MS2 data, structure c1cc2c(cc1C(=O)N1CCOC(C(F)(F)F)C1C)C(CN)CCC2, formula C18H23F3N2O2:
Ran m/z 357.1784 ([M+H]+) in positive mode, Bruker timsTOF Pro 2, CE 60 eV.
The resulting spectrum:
{"masses": [70.0293, 88.0402, 89.0200, 91.0547, 105.0709, 109.0261, 115.0551, 117.0707, 127.0552, 128.0628, 130.0772, 141.0704, 142.0784, 143.0501, 143.0865, 171.0821],
 "heights": [3, 5, 6, 3, 3, 7, 17, 5, 17, 100, 4, 7, 4, 10, 44, 40]}
Collision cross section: 189.5
